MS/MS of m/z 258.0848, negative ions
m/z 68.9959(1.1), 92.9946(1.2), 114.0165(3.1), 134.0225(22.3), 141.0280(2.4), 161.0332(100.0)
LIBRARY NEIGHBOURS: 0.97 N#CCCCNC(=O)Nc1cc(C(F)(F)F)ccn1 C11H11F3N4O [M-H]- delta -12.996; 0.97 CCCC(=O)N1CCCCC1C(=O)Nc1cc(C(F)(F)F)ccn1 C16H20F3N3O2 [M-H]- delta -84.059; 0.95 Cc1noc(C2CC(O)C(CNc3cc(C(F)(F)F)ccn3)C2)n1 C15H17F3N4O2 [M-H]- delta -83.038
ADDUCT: [M-H]-
CANDIDATE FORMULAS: C6H15F2N5O2S (+2.4 ppm), C9H9N9O (-3.6 ppm), C11H12F3N3O (-4.5 ppm), C7H18ClN3O5 (-5.5 ppm), C7H16F2N3O3P (+9.0 ppm); 20 CHNOPSFCl formulas within 10 ppm
FORMULA: C11H12F3N3O
FRAGMENTS: 161.0332 C6H4F3N2-
NAME: 3-(cyclopropylmethyl)-1-[4-(trifluoromethyl)pyridin-2-yl]urea
SMILES: O=C(NCC1CC1)Nc1cc(C(F)(F)F)ccn1
INSTRUMENT: Bruker timsTOF Pro 2
COLLISION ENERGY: 40 eV
CCS: 156.2
